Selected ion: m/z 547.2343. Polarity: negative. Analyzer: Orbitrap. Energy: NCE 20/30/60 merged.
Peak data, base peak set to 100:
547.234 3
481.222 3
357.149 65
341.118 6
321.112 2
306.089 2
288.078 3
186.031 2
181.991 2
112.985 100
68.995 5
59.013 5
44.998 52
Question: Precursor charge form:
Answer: [M+HCOO]-
Question: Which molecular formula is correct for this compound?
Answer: C28H35FO7
Question: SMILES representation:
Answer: CC(=O)OCC(=O)C12OC3(CCCC3)OC1CC1C3CCC4=CC(=O)C=CC4(C)C3(F)C(O)CC12C
Question: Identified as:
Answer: amcinonide
